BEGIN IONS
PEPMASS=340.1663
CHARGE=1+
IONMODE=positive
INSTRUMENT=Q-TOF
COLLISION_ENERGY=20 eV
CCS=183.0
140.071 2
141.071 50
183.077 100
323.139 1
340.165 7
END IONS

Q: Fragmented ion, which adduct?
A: [M+H]+
Q: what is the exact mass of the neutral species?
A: 339.1583
Q: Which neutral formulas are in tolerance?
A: C19H21N3O3 (+2.2 ppm), C17H23F2N3S (+2.8 ppm), C13H23F2N3O5 (-4.6 ppm), C14H21F4N3O2 (+6.0 ppm), C14H27F2N3S2 (-7.1 ppm); 44 CHNOPSFCl formulas within 10 ppm
Q: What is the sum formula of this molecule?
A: C19H21N3O3
Q: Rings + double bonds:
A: 11
Q: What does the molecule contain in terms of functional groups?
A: methoxy; secondary amine; benzene ring; pyrimidine
Q: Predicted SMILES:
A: c1(CNCc2cccc3ccccc23)cn(CCOC)c(=O)[nH]c1=O
